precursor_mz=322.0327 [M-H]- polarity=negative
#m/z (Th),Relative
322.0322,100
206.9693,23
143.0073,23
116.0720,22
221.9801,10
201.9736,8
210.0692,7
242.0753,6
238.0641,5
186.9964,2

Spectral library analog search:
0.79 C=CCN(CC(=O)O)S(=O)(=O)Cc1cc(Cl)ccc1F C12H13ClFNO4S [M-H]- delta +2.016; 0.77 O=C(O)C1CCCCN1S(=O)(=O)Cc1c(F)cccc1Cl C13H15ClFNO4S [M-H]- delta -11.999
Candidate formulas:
C9H10FN3O9 (-0.4 ppm), C12H15ClFNO4S (+1.7 ppm), C11H14ClNO8 (-2.5 ppm), C12H9N3O8 (+3.1 ppm), C13H10FN3O4S (+7.3 ppm); 88 CHNOPSFCl formulas within 10 ppm
Neutral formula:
C12H15ClFNO4S
Resolved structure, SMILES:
CC(C)C(NS(=O)(=O)Cc1cc(Cl)ccc1F)C(=O)O
MS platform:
Bruker timsTOF Pro 2
Energy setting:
20 eV
CCS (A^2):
166.4
